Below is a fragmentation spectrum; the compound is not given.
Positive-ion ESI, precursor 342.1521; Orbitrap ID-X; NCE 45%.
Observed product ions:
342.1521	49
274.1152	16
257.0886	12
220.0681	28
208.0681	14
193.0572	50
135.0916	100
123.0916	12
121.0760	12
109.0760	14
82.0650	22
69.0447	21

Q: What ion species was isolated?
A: [M+H]+
Q: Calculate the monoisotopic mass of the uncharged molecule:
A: 341.1452
Q: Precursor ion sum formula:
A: C18H18F2N5+
Q: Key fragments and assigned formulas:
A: 220.0681 C11H8F2N3+; 193.0572 C10H7F2N2+; 135.0916 C8H11N2+
Q: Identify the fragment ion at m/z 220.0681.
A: C11H8F2N3+
Q: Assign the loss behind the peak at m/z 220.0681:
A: C7H10N2
Q: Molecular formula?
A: C18H17F2N5
Q: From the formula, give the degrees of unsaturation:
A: 12
Q: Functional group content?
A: aniline nitrogen, benzene ring, piperidine, imidazole, aryl fluoride
Q: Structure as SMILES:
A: Fc1cccc(F)c1-c1ccc(N2CCC(c3ncc[nH]3)CC2)nn1
